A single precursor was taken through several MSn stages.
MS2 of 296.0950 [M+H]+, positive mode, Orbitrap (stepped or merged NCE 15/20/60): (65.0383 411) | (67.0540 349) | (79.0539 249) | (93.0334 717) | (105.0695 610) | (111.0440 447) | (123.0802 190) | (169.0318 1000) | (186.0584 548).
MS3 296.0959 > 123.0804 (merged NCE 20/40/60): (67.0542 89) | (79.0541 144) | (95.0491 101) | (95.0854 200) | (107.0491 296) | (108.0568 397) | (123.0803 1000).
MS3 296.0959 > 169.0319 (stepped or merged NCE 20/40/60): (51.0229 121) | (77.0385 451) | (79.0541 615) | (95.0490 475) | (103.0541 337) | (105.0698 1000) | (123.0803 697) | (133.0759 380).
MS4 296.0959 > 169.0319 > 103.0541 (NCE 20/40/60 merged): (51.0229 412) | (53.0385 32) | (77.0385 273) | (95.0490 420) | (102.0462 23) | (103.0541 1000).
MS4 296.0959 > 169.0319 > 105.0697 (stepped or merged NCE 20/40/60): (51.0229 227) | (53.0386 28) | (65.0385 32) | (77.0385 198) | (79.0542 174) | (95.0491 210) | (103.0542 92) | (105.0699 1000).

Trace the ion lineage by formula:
C14H18NO4S+ -(C6H9NO2)-> C8H9O2S+ -(H2O2S)-> C8H7+
C14H18NO4S+ -(C6H9NO2)-> C8H9O2S+ -(O2S)-> C8H9+
{"formula": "C14H17NO4S", "smiles": "C1(NS(=O)(=O)c2ccc(C)c(C)c2)C=CC(C(=O)O)C1"}
